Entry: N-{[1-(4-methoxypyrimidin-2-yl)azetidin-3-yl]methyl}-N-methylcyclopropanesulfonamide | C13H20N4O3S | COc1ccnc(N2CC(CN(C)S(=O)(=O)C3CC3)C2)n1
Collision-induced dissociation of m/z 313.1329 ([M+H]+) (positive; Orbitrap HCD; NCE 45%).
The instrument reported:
# dominant, > 30 %
138.0658, 150.0658, 164.0815, 165.0893
# intermediate, 5–30 %
109.0392, 313.1329
# minor, ≤ 5 %
148.0421, 207.1237
